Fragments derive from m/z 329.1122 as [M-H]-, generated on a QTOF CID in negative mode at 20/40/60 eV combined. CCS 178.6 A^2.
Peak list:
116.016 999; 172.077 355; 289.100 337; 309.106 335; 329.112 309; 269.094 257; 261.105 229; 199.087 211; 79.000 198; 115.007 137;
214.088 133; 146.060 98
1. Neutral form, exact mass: 330.1191
2. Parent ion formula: C15H16F3N2O3-
3. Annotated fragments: 309.106 C15H15F2N2O3-; 289.100 C15H14FN2O3-; 269.094 C15H13N2O3-; 261.105 C14H14FN2O2-; 172.077 C11H10NO-
4. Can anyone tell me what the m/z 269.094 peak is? C15H13N2O3-
5. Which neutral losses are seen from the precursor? FH (hydrogen fluoride) to 309.106
6. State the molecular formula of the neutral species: C15H17F3N2O3
7. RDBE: 7
8. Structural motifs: amide, lactam, benzene ring, trifluoromethyl
9. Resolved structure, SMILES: CC(NC(=O)COCC(F)(F)F)c1ccc2c(c1)CCC(=O)N2
10. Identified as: N-[1-(2-oxo-1,2,3,4-tetrahydroquinolin-6-yl)ethyl]-2-(2,2,2-trifluoroethoxy)acetamide
